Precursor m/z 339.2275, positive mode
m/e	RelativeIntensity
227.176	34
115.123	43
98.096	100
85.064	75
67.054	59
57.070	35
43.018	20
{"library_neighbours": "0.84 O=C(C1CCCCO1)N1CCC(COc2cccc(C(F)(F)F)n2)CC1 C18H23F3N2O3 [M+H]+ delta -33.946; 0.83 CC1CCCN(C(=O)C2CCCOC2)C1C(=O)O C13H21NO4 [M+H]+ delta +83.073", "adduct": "[M+H]+", "formula": "C18H30N2O4", "smiles": "CC1(CNC(=O)C2CCCOC2)CCN(C(=O)C2CCCOC2)C1", "instrument": "Orbitrap ID-X", "collision_energy": "60% (normalized)"}
